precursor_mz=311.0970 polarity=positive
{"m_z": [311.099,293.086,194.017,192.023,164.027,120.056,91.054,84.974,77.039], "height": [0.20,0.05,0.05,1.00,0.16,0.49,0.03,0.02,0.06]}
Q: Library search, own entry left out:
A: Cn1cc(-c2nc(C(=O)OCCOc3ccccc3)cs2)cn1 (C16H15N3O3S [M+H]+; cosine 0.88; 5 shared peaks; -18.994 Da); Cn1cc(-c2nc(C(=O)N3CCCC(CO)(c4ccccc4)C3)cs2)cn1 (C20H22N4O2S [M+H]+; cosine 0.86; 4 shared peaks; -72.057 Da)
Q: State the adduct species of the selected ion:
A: [M+H-CH3OH]+
Q: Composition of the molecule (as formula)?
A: C17H18N4O2S
Q: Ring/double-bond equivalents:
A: 11
Q: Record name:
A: N-(2-methoxy-2-phenylethyl)-2-(1-methyl-1H-pyrazol-4-yl)-1,3-thiazole-4-carboxamide
Q: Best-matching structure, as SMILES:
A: COC(CNC(=O)c1csc(-c2cnn(C)c2)n1)c1ccccc1
Q: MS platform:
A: Bruker timsTOF Pro 2
Q: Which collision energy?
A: 20/40/60 eV combined
Q: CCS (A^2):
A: 185.0
